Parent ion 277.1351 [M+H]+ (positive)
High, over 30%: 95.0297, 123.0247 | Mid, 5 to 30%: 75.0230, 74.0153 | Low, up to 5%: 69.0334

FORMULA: C15H17FN2O2
PRECURSOR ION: C15H18FN2O2+
GROUPS: amide, benzene ring, piperazine, aryl fluoride
SMILES: C1CN(C(=O)c2ccc(F)cc2)CCN1C(=O)C1CC1
NAME: 1-cyclopropanecarbonyl-4-(4-fluorobenzoyl)piperazine
INSTRUMENT: Bruker timsTOF Pro 2
COLLISION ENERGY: 60 eV
CCS: 165.6
